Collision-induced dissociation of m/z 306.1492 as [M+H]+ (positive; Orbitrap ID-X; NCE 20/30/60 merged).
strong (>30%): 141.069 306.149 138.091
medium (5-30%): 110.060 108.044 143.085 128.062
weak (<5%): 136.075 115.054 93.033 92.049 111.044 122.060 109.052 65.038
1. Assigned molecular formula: C20H19NO2
2. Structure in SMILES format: CCOc1ccc(NC(=O)Cc2cccc3ccccc23)cc1
